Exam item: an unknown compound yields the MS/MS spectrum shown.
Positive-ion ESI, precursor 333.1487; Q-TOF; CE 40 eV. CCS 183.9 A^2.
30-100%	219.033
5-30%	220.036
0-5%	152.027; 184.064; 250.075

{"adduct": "[M+H]+", "formula": "C17H21ClN4O", "name": "1-(2-chlorophenyl)-N,5-dimethyl-N-(piperidin-4-yl)-1H-pyrazole-4-carboxamide", "smiles": "Cc1c(C(=O)N(C)C2CCNCC2)cnn1-c1ccccc1Cl"}
